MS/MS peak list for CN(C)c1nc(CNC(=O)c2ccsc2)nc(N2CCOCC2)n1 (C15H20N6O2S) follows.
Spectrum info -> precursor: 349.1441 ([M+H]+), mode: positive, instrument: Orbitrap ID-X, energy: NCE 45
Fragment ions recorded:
110.0710 (365), 110.9896 (999, C5H3OS+), 138.9946 (21), 152.0816 (292), 160.0868 (78), 222.1353 (36, C10H16N5O+), 238.1546 (22), 331.1342 (79, C15H19N6OS+), 349.1449 (170, C15H21N6O2S+)
